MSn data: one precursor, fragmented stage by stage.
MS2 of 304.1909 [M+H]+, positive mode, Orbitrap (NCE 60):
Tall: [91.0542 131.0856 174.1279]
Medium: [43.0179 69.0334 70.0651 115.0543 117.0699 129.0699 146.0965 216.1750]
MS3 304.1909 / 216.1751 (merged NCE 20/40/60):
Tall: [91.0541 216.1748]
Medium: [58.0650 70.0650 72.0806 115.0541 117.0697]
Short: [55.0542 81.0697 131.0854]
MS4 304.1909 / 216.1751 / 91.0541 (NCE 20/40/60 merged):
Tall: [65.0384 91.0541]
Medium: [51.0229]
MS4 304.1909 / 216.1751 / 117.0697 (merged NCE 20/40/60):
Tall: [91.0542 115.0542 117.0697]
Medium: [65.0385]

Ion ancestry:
C18H26NO3+, minus C3H4O3 gives C15H22N+, minus C8H15N gives C7H7+
C18H26NO3+, minus C3H4O3 gives C15H22N+, minus C6H13N gives C9H9+
FORMULA	C18H25NO3
SMILES	CC(=O)OC(C)(C)C(=O)N1CCCCC(c2ccccc2)C1
